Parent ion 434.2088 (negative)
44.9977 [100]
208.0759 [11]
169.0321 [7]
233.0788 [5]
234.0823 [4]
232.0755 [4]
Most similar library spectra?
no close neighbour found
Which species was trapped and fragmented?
[M+HCOO]-
Neutral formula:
C24H27N3O2
Molecular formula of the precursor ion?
C25H28N3O4-
Best-matching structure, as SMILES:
O=C(C1CC1)N1CCN(C(=O)C(c2ccccc2)N2CCc3ccccc32)CC1
MS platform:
Orbitrap ID-X
Collision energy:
NCE 60
